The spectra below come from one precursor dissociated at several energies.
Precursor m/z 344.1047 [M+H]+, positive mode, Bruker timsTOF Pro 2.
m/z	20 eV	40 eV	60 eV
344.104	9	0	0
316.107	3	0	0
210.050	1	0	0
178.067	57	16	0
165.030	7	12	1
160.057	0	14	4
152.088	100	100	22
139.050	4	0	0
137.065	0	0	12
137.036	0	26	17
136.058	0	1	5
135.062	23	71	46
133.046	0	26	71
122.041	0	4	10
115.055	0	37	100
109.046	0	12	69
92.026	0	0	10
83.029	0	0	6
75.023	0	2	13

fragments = 178.067 C10H9FNO+; 165.030 C7H5N2O3+; 160.057 C10H7FN+; 152.088 C9H11FN+; 137.065 C8H8FN+; 135.062 C9H8F+; 133.046 C9H6F+; 122.041 C7H5FN+
formula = C17H14FN3O4
smiles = O=C(Nc1cccc([N+](=O)[O-])c1)C(=O)NC1(c2cccc(F)c2)CC1
